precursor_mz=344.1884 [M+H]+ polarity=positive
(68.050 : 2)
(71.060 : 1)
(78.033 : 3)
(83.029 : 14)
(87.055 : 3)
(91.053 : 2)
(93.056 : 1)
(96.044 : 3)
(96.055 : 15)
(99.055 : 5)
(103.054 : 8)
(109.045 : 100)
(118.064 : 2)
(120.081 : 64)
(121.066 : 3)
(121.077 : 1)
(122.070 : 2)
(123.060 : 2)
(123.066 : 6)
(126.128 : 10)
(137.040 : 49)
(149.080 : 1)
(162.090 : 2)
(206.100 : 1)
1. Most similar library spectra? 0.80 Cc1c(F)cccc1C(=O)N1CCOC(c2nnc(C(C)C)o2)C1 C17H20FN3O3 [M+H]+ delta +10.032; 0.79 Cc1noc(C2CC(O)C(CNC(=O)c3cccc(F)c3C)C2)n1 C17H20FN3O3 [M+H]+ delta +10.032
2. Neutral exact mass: 343.1808
3. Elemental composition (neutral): C18H22FN5O
4. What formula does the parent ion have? C18H23FN5O+
5. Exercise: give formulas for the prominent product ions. 137.040 C8H6FO+; 123.066 C5H7N4+; 120.081 C8H10N+; 109.045 C7H6F+; 103.054 C8H7+; 96.055 C4H6N3+; 96.044 C5H6NO+
6. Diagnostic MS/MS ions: 109.045 = fluorobenzyl
7. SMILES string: Cc1ccc(F)cc1C(=O)N1CCC(N(C)Cc2nccc(N)n2)C1
8. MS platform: Bruker timsTOF Pro 2
9. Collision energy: 60 eV
10. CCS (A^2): 179.2
